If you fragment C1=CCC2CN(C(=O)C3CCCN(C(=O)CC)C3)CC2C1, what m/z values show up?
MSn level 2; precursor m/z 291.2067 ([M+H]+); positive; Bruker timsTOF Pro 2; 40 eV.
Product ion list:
+ ≤ 5 %: m/z 95.086 [C7H11+] 218.154 [C14H20NO+] 291.208 [C17H27N2O2+]
++ 5–30 %: m/z 136.113 [C9H14N+] 140.108 [C8H14NO+] 168.103 [C9H14NO2+] 206.155 [C13H20NO+] 273.196 [C17H25N2O+]
+++ > 30 %: m/z 84.081 [C5H10N+] 112.076 [C6H10NO+] 124.113 [C8H14N+] 235.181 [C14H23N2O+]
CCS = 169.5
